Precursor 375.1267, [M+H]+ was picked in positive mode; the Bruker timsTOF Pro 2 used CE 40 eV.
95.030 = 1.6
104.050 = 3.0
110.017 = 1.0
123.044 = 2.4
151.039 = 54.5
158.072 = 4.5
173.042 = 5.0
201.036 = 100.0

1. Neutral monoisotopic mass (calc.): 374.1190
2. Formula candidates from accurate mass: C19H20FN2O3P (-0.4 ppm), C18H16F2N4O3 (+1.0 ppm), C14H24F2O7S (-4.4 ppm), C9H24ClN8O2PS (+6.7 ppm), C14H12F2N10O (+8.2 ppm); 120 CHNOPSFCl formulas within 10 ppm
3. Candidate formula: C18H16F2N4O3
4. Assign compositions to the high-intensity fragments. 201.036 C9H7F2O3+; 173.042 C8H7F2O2+; 151.039 C8H7O3+
5. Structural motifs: amide; methoxy; benzene ring
6. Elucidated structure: COc1cc(C(=O)NCc2nc(-c3ccccc3)n[nH]2)ccc1OC(F)F
